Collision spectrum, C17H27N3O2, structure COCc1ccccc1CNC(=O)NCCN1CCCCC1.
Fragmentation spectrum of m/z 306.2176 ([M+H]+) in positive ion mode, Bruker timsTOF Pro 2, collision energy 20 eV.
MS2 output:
   mass/charge         Height     Annotation
--------------------------------------------
       129.139            177       C7H17N2+
       152.108             72       C9H14NO+
       155.119            999      C8H15N2O+
       189.103             98     C11H13N2O+
       221.129            320    C12H17N2O2+
       306.218            960    C17H28N3O2+
